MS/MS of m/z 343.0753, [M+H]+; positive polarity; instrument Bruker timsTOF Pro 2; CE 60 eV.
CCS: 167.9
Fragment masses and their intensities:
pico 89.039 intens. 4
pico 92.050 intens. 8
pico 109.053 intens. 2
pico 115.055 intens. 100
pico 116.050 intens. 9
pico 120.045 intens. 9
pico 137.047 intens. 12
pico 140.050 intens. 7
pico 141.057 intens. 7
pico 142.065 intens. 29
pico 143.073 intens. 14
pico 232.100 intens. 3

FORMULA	C17H14N2O4S
SMILES	Cc1cnc2c(S(=O)(=O)Nc3cccc(C(=O)O)c3)cccc2c1
